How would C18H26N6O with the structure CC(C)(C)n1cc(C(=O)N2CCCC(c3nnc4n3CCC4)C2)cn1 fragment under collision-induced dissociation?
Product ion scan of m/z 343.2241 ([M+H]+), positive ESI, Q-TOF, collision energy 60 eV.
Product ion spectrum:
intense, 30-100%: m/z 95.025 [C4H3N2O+]
moderate, 5-30%: m/z 176.119 [C10H14N3+],164.119 [C9H14N3+]
faint, 0-5%: m/z 193.145 [C10H17N4+],136.088 [C7H10N3+]
Collision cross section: 189.9
